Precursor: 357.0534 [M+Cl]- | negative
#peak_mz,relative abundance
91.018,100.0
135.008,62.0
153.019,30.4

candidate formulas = C8H18F3N4O2PS (-0.1 ppm), C19H14O5 (-0.4 ppm), C10H16FN4O5P (-0.7 ppm), C11H18N2O7S (+1.6 ppm), C20H10N4O (-4.5 ppm); 42 CHNOPSFCl formulas within 5 ppm
formula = C19H14O5
fragments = 153.019 C7H5O4-, 91.018 C6H3O-
smiles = O=C(COC(=O)c1ccc(O)cc1O)c1ccc2ccccc2c1
instrument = Orbitrap ID-X
collision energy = NCE 60
